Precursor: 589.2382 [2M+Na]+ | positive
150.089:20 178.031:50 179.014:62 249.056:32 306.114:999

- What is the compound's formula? C14H21NO3S
- Annotate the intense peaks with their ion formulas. 306.114 C14H21NNaO3S+; 178.031 C7H9NNaOS+
- Functional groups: carboxylic acid, amide, thiophene
- Molecular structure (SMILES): CC(C)(NC(=O)CCc1cccs1)C(C)(C)C(=O)O
- Which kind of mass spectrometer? Bruker timsTOF Pro 2
- Which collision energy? 20/40/60 eV combined
- CCS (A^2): 226.6
